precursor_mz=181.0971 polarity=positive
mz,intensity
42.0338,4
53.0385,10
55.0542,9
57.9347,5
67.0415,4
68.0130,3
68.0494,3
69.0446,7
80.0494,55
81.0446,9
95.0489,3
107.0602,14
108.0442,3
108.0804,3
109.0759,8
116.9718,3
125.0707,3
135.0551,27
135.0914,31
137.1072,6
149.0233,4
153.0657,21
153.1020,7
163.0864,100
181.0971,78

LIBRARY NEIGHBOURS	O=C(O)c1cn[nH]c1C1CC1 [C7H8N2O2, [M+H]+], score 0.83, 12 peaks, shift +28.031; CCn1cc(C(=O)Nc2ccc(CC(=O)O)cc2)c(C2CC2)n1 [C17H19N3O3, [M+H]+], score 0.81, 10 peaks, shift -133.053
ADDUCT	[M+H]+
NEUTRAL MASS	180.0899
FORMULA	C9H12N2O2
FRAGMENTS	163.0864 C9H11N2O+, 153.0657 C7H9N2O2+, 135.0914 C8H11N2+, 135.0551 C7H7N2O+, 80.0494 C5H6N+
SMILES	CCn1cc(C(=O)O)c(C2CC2)n1
NAME	3-cyclopropyl-1-ethyl-1H-pyrazole-4-carboxylic acid
INSTRUMENT	Orbitrap ID-X
COLLISION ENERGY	NCE 20/30/60 merged
